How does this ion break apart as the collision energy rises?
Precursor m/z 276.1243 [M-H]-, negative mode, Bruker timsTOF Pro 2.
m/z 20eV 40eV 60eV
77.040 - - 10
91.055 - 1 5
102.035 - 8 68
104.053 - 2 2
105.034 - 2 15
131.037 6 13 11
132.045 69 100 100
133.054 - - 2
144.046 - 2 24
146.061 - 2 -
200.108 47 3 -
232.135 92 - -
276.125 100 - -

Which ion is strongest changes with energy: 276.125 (C15H18NO4-) at the low end, 132.045 (C8H6NO-) at the high end.
Fragment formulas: 232.135 C14H18NO2-, 200.108 C13H14NO-, 144.046 C9H6NO-, 132.045 C8H6NO-, 131.037 C8H5NO-, 105.034 C7H5O-, 102.035 C7H4N-
State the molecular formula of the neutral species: C15H19NO4
Q: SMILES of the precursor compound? COCc1ccccc1C(=O)N1CCCC(C(=O)O)C1
